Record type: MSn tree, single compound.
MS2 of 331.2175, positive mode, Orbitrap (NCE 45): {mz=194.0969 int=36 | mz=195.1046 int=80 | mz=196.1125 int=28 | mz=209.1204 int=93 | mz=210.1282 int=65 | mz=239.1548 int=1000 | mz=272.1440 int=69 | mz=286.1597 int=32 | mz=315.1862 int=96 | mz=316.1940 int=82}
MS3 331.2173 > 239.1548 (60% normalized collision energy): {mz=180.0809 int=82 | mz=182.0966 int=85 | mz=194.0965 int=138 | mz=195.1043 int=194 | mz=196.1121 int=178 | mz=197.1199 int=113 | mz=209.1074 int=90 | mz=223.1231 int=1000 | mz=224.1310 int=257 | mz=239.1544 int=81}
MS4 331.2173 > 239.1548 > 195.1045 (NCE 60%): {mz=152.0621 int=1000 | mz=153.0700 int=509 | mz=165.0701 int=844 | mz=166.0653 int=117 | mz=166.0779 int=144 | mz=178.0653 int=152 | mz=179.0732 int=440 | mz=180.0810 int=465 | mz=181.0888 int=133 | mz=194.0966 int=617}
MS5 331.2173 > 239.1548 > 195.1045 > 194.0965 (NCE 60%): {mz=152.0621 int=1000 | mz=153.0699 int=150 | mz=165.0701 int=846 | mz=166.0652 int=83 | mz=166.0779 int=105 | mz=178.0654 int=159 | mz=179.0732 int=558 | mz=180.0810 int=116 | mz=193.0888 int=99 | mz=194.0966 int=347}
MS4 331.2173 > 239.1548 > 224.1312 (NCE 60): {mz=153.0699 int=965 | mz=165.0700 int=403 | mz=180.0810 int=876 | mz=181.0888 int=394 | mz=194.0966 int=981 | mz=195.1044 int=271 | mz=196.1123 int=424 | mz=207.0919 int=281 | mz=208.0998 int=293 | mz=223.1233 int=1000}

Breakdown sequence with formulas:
C23H27N2+ -(C7H8)-> C16H19N2+ -(C2H6N)-> C14H13N+ -(H)-> C14H12N+
C23H27N2+ -(C7H8)-> C16H19N2+ -(CH3)-> C15H16N2+
ADDUCT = [M+H]+
FORMULA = C23H26N2
SMILES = CN(C)c1ccc(C(c2ccccc2)c2ccc(N(C)C)cc2)cc1
NAME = Leucomalachite green
